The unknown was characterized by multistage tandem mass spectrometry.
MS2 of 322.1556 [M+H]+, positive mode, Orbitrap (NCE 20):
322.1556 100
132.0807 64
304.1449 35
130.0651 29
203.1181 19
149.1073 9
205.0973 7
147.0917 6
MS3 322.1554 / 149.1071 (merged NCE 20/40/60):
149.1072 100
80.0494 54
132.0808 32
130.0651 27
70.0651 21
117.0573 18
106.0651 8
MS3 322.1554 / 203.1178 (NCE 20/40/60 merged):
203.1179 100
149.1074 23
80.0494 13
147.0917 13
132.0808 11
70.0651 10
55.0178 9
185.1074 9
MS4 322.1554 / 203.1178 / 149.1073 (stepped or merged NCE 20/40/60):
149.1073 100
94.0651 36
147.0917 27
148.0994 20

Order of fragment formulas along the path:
C19H20N3O2+, minus C10H7NO2 gives C9H13N2+
C19H20N3O2+, minus C7H5NO gives C12H15N2O+, minus C3H2O gives C9H13N2+
{"formula": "C19H19N3O2", "smiles": "O=C(C1CC(c2ccccc2)=NO1)N1CCCC1c1cccnc1"}
